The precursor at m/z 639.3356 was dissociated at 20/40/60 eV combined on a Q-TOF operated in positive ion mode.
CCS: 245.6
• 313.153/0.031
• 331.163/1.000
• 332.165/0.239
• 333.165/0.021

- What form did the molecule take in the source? [2M+Na]+
- Top-ranked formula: C16H24N2O4
- Exercise: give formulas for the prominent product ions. 331.163 C16H24N2NaO4+, 313.153 C16H22N2NaO3+
